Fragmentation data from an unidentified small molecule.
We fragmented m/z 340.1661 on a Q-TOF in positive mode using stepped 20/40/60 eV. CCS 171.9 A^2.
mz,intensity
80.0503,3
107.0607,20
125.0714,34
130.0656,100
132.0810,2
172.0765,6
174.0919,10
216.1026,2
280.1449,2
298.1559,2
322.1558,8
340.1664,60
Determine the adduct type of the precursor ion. [M+H]+. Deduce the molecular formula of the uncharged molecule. C19H21N3O3. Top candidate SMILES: CC(=O)N1CC(CCC(=O)Nc2cnccc2CO)c2ccccc21.
